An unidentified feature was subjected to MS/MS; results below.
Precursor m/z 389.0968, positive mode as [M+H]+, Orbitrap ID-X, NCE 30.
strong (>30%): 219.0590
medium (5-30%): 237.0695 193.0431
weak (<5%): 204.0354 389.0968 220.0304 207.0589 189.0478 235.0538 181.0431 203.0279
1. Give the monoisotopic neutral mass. 388.0893
2. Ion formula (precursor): C19H18FN2O4S+
3. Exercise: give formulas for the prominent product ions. 237.0695 C11H13N2O2S+; 220.0304 C10H8N2O2S+; 219.0590 C11H11N2OS+; 204.0354 C10H8N2OS+; 193.0431 C9H9N2OS+
4. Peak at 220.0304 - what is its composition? C10H8N2O2S+
5. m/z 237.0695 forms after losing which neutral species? C8H5FO2
6. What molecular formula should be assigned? C19H17FN2O4S
7. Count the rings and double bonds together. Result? 12
8. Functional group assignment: ester; methoxy; aniline nitrogen; benzene ring; thiazole; aryl fluoride
9. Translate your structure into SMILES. COc1cccc2sc(N3CC(OC(=O)COc4ccc(F)cc4)C3)nc12
